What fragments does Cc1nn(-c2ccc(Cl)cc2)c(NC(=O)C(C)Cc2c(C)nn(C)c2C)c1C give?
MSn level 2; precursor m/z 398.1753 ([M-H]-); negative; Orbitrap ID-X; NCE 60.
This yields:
260.0597 282, 258.0805 49, 233.0488 44, 220.0648 450, 211.0752 81, 182.0378 54, 175.0070 200, 151.0069 250, 136.0517 1000, 126.9956 392, 126.0117 214, 121.0408 281, 110.0724 57, 109.0772 95, 52.0191 68, 41.9984 83.
